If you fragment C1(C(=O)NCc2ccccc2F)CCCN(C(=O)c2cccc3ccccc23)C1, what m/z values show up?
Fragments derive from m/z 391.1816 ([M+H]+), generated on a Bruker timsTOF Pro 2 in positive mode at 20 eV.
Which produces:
> 30 %: 391.1821	155.0497. 5–30 %: 266.1179	219.1300.
